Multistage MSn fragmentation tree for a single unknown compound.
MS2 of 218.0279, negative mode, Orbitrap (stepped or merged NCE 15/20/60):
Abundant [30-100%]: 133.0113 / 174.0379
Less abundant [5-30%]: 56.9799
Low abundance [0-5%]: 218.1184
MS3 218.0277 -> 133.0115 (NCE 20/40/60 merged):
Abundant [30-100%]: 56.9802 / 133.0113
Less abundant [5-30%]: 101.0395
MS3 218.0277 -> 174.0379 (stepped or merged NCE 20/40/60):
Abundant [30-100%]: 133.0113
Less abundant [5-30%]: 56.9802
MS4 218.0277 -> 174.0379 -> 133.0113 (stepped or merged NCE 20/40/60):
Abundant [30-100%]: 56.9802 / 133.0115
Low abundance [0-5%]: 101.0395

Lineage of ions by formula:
C11H8NO2S- -(CO2)-> C10H8NS- -(C2H3N)-> C8H5S-
Adduct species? [M-H]-. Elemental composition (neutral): C11H9NO2S. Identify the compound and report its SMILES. Cc1nc(-c2ccccc2)c(C(=O)O)s1.
